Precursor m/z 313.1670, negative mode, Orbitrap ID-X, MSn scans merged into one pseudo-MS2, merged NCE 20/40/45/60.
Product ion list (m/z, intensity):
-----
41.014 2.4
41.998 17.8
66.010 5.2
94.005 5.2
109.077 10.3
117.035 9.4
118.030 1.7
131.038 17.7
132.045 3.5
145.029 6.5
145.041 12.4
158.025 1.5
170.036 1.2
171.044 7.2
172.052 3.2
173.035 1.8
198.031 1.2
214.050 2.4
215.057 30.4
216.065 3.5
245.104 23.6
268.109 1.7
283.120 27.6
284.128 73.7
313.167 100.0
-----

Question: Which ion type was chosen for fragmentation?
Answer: [M-H]-
Question: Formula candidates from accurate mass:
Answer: C17H22N4O2 (0.0 ppm), C14H26ClF3N2 (+2.0 ppm), C10H19FN10O (+4.9 ppm); 16 CHNOPSFCl formulas within 5 ppm
Question: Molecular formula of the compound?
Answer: C17H22N4O2
Question: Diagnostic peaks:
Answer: 41.998 = cyanate
Question: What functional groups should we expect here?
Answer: benzene ring
Question: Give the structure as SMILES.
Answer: CCOc1ccc(Cc2n[nH]c(NC3CCCC3)nc2=O)cc1
